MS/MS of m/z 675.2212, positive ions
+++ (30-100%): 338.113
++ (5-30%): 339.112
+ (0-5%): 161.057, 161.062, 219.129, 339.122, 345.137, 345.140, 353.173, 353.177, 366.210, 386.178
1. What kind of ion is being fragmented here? [2M+H]+
2. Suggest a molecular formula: C18H15N3O4
3. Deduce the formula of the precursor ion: C36H31N6O8+
4. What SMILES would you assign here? C=CCOc1ccc(C(=O)Nc2ccc(-c3noc(=O)[nH]3)cc2)cc1
5. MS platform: Bruker timsTOF Pro 2
6. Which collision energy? 40 eV
7. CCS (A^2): 266.4
